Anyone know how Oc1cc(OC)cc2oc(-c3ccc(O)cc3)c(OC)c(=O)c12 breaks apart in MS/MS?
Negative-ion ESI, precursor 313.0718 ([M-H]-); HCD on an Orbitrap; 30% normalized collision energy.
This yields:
mz = [283.0245,298.0478,313.0715]
abundance = [24.0,100.0,9.3]
label = ["C15H7O6-","C16H10O6-","C17H13O6-"]
